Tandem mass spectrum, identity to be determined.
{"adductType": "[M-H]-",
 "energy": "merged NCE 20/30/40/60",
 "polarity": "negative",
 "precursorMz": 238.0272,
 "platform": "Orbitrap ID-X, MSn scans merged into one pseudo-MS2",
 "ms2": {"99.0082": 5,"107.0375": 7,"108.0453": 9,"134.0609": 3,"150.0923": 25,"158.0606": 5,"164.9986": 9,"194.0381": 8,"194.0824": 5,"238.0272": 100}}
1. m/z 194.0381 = C10H9ClNO-
2. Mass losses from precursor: CO2 (carbon dioxide) to 194.0381
3. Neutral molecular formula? C11H10ClNO3
4. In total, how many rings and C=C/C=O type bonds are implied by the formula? 7
5. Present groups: carboxylic acid; amide; benzene ring; aryl chloride
6. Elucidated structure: O=C(NC1(C(=O)O)CC1)c1ccccc1Cl
